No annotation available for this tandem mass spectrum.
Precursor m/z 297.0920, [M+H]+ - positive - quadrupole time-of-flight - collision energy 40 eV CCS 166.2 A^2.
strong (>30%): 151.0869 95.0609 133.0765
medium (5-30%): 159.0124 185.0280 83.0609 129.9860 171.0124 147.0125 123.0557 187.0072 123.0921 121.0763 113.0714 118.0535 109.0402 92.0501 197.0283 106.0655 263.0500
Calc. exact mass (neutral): 296.0840. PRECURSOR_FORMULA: C13H15ClFN4O+. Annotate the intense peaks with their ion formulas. 185.0280 C8H7ClFN2+, 171.0124 C7H5ClFN2+, 159.0124 C6H5ClFN2+, 151.0869 C8H11N2O+, 133.0765 C8H9N2+, 129.9860 C5H2ClFN+, 95.0609 C5H7N2+, 83.0609 C4H7N2+. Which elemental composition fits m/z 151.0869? C8H11N2O+. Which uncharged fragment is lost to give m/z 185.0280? C5H8N2O. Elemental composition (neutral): C13H14ClFN4O. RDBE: 8. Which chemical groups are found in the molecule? aniline nitrogen, pyridine, pyrazole, aryl fluoride, aryl chloride. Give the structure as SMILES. Cn1nccc1C1OCCC1Nc1ncc(Cl)cc1F.
